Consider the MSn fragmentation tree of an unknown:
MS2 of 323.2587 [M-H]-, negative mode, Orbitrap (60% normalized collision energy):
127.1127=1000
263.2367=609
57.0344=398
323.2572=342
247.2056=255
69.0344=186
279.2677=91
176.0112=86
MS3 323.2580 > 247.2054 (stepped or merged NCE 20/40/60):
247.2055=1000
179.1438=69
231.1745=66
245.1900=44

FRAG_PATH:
C20H35O3- -(C3H8O2)-> C17H27O-
Deduce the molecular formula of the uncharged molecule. C20H36O3. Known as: Labdanolic acid. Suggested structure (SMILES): CC(CCC1C(C)(O)CCC2C(C)(C)CCCC21C)CC(=O)O.
